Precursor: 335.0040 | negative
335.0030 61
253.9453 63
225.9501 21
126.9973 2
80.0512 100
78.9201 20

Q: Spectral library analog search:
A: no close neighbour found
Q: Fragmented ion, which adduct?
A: [M-H]-
Q: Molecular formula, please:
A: C14H13BrN2O3
Q: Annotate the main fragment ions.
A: 253.9453 C9H5BrNO3-, 225.9501 C8H5BrNO2-, 80.0512 C5H6N-, 78.9201 Br-
Q: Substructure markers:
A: 78.9201 = bromide
Q: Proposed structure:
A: C(=O)(NCc1cc(Br)c2c(c1)OCO2)C1(C#N)CCC1
Q: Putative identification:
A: N-[(7-bromo-1,3-dioxaindan-5-yl)methyl]-1-cyanocyclobutane-1-carboxamide
Q: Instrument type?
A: Bruker timsTOF Pro 2
Q: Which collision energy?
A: stepped 20/40/60 eV
Q: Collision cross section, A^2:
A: 173.0
